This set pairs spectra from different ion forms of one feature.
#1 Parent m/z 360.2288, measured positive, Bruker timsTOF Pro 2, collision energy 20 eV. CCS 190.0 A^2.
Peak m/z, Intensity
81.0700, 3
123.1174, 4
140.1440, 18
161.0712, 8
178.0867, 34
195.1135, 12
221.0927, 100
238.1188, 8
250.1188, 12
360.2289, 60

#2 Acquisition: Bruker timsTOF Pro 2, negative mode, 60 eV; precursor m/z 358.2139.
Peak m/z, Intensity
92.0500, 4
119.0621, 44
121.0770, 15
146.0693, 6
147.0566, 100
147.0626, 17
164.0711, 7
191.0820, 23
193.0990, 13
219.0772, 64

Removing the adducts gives 359.2215 from 360.2288 as [M+H]+, 359.2212 from 358.2139 as [M-H]-.
What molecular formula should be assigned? C20H29N3O3
Which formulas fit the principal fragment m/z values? from the [M+H]+ precursor, 250.1188 C12H16N3O3+, 221.0927 C11H13N2O3+, 195.1135 C10H15N2O2+, 178.0867 C10H12NO2+, 140.1440 C9H18N+
Assigned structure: COCC(=O)Nc1cccc(CNC(=O)N2CC3CCCCCCC32)c1
